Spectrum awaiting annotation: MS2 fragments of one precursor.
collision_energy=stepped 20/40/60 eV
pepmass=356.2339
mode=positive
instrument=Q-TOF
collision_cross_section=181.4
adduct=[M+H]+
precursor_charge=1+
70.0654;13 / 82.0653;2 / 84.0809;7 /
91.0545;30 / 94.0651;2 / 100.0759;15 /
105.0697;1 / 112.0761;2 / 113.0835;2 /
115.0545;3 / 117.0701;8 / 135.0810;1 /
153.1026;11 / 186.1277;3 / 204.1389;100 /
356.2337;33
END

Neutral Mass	355.2260
Formula	C21H29N3O2
Rdbe	9
Smiles	CN(C)Cc1cc(OC2CCN(CC(O)Cc3ccccc3)C2)ccn1
